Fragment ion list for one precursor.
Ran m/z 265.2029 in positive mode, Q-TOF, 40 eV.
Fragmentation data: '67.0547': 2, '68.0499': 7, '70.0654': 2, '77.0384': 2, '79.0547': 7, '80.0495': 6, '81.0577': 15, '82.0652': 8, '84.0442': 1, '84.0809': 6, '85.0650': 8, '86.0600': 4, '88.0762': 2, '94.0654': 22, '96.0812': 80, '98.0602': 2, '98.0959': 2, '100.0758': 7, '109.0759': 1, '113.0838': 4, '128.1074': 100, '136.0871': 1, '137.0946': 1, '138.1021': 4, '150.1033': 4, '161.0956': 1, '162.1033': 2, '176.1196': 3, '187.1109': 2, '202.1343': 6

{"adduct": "[M+H]+", "formula": "C14H24N4O", "name": "N-{[(2S,4S)-4-methoxy-1-methylpyrrolidin-2-yl]methyl}-N,4,5-trimethylpyrimidin-2-amine", "smiles": "COC1CC(CN(C)c2ncc(C)c(C)n2)N(C)C1"}
